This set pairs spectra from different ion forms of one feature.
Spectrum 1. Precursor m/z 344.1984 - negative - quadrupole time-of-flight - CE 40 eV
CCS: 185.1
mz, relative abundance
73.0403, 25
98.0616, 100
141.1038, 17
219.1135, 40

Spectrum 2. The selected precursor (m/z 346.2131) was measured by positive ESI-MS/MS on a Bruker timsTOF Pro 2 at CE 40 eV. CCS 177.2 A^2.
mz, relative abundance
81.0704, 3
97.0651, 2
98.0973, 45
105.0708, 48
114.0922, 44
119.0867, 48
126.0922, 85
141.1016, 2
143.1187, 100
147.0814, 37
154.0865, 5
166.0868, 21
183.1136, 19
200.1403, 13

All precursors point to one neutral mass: 345.2057 from 344.1984 as [M-H]-; 345.2058 from 346.2131 as [M+H]+.
1. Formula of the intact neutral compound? C19H27N3O3
2. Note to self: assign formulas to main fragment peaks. from the [M-H]- precursor, 219.1135 C12H15N2O2-, 141.1038 C7H13N2O-, 98.0616 C5H8NO-, 73.0403 C2H5N2O-
3. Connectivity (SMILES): O=C(CNC(=O)CCc1ccc(C)cc1)N1CC(C(N)=O)CCC1C
